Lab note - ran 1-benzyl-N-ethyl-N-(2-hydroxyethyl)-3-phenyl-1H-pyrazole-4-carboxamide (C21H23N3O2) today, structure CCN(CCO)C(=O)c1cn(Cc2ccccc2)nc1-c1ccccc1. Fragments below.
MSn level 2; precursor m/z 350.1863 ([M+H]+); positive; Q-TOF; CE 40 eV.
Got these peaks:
faint (<5%) | 171.0553 [C10H7N2O+]
moderate (5-30%) | 261.1026 [C17H13N2O+]
intense (>30%) | 91.0544 [C7H7+]
CCS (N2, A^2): 187.3
